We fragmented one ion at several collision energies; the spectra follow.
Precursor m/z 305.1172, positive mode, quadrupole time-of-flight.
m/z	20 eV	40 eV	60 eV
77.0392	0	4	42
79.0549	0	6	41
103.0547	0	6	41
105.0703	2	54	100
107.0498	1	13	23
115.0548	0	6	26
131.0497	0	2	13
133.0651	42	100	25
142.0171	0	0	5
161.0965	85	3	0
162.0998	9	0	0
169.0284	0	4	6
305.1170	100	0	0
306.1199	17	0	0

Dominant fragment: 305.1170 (C15H18ClN4O+) at low energy, 105.0703 (C8H9+) at high energy.
- Ionized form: [M+H]+
- Fragment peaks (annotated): 161.0965 C11H13O+, 133.0651 C9H9O+, 131.0497 C9H7O+, 115.0548 C9H7+, 107.0498 C7H7O+, 105.0703 C8H9+, 103.0547 C8H7+, 79.0549 C6H7+
- Formula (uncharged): C15H17ClN4O
- Best-matching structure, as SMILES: n1cnc(N)c(Cl)c1NC1CC1c1ccc(OCC)cc1
- Give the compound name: 5-chloro-N4-[(1R,2S)-2-(4-ethoxyphenyl)cyclopropyl]pyrimidine-4,6-diamine
